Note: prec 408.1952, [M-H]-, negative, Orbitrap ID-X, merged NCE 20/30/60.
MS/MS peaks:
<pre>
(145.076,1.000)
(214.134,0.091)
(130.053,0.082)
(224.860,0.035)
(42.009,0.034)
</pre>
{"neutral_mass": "409.2026", "formula": "C21H24FN7O", "precursor_ion": "C21H23FN7O-", "name": "4-[1-(3-ETHYLPHENYL)-1H-1,2,3,4-TETRAZOL-5-YL]-N-(3-FLUORO-4-METHYLPHENYL)PIPERAZINE-1-CARBOXAMIDE", "smiles": "CCc1cccc(-n2nnnc2N2CCN(C(=O)Nc3ccc(C)c(F)c3)CC2)c1"}
